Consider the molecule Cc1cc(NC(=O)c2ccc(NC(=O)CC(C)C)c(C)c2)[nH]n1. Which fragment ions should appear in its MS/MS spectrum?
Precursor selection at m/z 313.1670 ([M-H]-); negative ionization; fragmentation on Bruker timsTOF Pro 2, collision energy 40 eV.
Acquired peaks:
+++ (over 30%): 122.0354 [C5H4N3O-]. ++ (5 to 30%): 106.0674 [C7H8N-], 190.1225 [C12H16NO-], 229.1103 [C12H13N4O-], 313.1665 [C17H21N4O2-]. + (up to 5%): 215.1193 [C13H15N2O-], 251.0951 [C14H11N4O-], 270.1359.
CCS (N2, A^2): 196.3
